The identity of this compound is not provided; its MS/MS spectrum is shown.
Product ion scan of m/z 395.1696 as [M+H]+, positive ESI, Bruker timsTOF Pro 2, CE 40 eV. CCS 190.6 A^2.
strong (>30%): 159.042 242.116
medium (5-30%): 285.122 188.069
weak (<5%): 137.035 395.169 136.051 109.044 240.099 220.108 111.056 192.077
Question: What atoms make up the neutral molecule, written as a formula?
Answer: C19H21F3N4O2
Question: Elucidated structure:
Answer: COc1ccc(C(=O)NC2CCN(Cc3cccc(C(F)(F)F)c3)CC2)nn1
